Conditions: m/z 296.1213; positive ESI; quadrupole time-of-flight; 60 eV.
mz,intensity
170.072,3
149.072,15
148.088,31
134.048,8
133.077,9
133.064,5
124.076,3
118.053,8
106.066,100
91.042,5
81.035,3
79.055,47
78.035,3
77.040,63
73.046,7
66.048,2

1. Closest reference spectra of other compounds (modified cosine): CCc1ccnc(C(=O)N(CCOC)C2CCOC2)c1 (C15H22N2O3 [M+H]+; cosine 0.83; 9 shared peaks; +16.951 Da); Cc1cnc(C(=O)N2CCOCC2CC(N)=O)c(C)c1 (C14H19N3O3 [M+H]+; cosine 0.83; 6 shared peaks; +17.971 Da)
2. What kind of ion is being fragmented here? [M+H]+
3. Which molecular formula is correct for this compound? C14H15F2N3O2
4. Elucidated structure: CCc1ccnc(-c2noc(C3CC(OC(F)F)C3)n2)c1
5. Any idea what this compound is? 4-ethyl-2-{5-[(1s,3s)-3-(difluoromethoxy)cyclobutyl]-1,2,4-oxadiazol-3-yl}pyridine
